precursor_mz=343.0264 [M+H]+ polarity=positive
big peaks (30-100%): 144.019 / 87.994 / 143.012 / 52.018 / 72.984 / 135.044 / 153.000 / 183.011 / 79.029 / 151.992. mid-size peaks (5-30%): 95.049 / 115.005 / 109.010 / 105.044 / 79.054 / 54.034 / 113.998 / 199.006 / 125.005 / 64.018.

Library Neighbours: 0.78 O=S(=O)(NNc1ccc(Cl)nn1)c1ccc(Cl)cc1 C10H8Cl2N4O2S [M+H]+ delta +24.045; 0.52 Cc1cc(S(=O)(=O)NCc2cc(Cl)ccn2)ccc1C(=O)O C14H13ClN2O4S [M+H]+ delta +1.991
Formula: C12H11ClN4O4S
Fragments: 183.011 C8H7O3S+; 143.012 C4H4ClN4+; 135.044 C8H7O2+
Rdbe: 9
Groups: ester, methoxy, sulfonamide, benzene ring, aryl chloride
Smiles: COC(=O)c1ccccc1S(=O)(=O)NNc1ccc(Cl)nn1
Instrument: Orbitrap ID-X
Collision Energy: 60% (normalized)
